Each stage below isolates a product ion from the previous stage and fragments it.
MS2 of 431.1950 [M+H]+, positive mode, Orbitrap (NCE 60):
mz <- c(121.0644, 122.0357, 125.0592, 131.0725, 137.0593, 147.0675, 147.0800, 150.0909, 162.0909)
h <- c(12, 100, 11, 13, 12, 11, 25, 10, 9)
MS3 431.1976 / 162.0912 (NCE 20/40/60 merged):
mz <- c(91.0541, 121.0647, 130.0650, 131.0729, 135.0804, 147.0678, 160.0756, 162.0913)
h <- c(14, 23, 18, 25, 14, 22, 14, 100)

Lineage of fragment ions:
C26H27N2O4+, minus C16H15NO3 gives C10H12NO+
Formula	C26H26N2O4
Smiles	c1cc(OC)ccc1C(CNC(=O)COc1ccccc1OC)c1c[nH]c2ccccc12
